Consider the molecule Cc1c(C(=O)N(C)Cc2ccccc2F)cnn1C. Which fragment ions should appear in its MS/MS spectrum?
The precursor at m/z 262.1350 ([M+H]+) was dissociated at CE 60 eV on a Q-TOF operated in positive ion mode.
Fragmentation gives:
83.0291 (50); 89.0389 (6) "C7H5+"; 109.0452 (100) "C7H6F+"; 123.0558 (11) "C6H7N2O+"
